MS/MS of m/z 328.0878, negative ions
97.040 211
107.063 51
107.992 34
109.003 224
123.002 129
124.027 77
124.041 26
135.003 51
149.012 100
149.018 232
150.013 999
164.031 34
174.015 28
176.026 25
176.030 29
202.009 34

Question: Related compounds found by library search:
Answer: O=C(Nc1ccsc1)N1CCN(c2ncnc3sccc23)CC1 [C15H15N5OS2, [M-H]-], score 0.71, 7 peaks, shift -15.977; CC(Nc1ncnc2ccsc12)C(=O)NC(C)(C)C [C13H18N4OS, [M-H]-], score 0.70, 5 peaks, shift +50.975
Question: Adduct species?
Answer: [M-H]-
Question: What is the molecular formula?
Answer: C15H15N5O2S
Question: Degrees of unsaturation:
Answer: 11
Question: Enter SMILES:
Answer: Cc1nocc1NC(=O)C1CCCN1c1ncnc2sccc12
Question: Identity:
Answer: N-(3-methyl-1,2-oxazol-4-yl)-1-{thieno[2,3-d]pyrimidin-4-yl}pyrrolidine-2-carboxamide
Question: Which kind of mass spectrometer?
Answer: Bruker timsTOF Pro 2
Question: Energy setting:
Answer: 60 eV
Question: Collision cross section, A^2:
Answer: 183.0
